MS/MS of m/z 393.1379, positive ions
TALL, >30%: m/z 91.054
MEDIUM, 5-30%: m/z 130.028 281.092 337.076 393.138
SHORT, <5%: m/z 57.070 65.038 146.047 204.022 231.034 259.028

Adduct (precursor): [M+H]+
Formula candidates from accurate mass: C21H20N4O2S (-0.2 ppm), C16H26ClF4O2P (+2.8 ppm), C19H27Cl2FO3 (-3.8 ppm), C12H28N2O8S2 (+4.9 ppm); 74 CHNOPSFCl formulas within 5 ppm
Predicted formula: C21H20N4O2S
Formula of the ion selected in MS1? C21H21N4O2S+
What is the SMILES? CCC(C)Sc1nnc(-c2nn(Cc3ccccc3)c(=O)c3ccccc23)o1
MS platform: Orbitrap ID-X
Collision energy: NCE 20/30/60 merged
